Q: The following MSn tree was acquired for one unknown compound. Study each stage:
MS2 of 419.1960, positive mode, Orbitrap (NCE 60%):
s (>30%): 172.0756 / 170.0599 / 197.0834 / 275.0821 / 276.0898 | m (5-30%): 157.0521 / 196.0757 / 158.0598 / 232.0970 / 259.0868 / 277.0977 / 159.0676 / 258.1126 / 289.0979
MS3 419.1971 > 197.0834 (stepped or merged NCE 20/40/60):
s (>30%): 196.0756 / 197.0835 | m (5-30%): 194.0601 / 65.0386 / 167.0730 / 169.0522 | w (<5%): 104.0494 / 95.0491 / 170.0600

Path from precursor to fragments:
C25H27N2O4+ -(C12H16NO3)-> C13H11NO+
Which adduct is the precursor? [M+H]+
Elemental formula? C25H26N2O4
What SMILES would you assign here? CCN1C(=CC=Cc2oc3ccccc3[n+]2CCCCCC(=O)[O-])Oc2ccccc21
Name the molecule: CY2
